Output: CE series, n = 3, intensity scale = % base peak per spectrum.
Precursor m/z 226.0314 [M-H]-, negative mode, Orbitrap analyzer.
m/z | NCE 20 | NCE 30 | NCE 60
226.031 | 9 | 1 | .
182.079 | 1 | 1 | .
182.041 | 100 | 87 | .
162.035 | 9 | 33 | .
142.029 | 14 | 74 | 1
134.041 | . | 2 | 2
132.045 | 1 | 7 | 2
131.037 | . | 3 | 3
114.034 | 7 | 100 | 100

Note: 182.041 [C9H6F2NO-] is the top peak at low CE, replaced by 114.034 [C8H4N-] once the energy is high.
{"formula": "C10H7F2NO3", "smiles": "c1(C(=O)O)cc2c(OC(F)F)cccc2[nH]1"}
